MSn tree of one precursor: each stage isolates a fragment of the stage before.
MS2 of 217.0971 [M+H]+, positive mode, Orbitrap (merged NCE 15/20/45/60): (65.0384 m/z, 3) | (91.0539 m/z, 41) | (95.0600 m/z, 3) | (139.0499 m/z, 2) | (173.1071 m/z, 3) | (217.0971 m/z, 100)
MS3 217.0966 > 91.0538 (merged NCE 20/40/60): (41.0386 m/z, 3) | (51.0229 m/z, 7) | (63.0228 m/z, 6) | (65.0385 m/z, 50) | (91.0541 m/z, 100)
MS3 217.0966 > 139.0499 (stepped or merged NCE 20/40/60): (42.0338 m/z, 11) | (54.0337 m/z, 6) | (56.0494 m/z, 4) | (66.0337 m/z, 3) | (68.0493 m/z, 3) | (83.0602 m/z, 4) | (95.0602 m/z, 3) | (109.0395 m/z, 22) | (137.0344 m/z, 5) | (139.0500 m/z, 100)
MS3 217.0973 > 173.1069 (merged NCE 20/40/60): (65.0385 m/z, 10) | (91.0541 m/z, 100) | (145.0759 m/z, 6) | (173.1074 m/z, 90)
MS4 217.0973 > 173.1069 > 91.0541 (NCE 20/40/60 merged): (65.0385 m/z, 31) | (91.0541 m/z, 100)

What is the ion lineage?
C12H13N2O2+ -(C5H6N2O2)-> C7H7+
C12H13N2O2+ -(C6H6)-> C6H7N2O2+
C12H13N2O2+ -(CO2)-> C11H13N2+ -(C4H6N2)-> C7H7+
Q: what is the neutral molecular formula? C12H12N2O2
Report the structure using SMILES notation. Cn1ncc(C(=O)O)c1Cc1ccccc1
